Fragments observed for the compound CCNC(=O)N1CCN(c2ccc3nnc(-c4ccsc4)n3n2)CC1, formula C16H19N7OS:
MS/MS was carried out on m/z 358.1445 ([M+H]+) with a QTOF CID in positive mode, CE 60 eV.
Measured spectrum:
203.039,100 [C9H7N4S+]
109.076,60 [C6H9N2+]
110.006,47
153.012,45
125.017,44
107.061,39 [C6H7N2+]
80.050,36 [C5H6N+]
123.092,28 [C7H11N2+]
244.066,27 [C11H10N5S+]
287.108,27 [C13H15N6S+]
230.050,20 [C10H8N5S+]
122.071,19 [C6H8N3+]
98.006,19
79.029,19 [C4H3N2+]
136.087,17 [C7H10N3+]
85.076,17 [C4H9N2+]
CCS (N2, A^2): 186.3
